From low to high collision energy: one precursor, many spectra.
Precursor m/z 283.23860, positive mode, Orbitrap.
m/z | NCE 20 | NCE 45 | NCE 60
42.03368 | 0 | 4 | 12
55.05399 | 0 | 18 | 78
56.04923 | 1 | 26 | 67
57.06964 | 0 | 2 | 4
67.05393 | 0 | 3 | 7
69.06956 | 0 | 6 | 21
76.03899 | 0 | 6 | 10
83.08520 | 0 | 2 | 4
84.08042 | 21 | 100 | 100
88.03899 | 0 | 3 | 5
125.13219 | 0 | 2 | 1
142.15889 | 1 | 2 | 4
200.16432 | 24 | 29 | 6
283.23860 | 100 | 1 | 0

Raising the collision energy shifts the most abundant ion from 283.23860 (C16H31N2O2+) to 84.08042 (C5H10N+).
Question: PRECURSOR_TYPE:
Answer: [M+H]+
Question: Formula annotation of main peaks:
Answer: 200.16432 C11H22NO2+, 84.08042 C5H10N+, 69.06956 C5H9+, 56.04923 C3H6N+, 55.05399 C4H7+, 42.03368 C2H4N+
Question: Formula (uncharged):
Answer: C16H30N2O2
Question: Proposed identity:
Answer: 2-(piperidin-4-yloxy)-1-(2,2,5,5-tetramethylpiperidin-1-yl)ethan-1-one
Question: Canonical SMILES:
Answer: CC1(C)CCC(C)(C)N(C(=O)COC2CCNCC2)C1
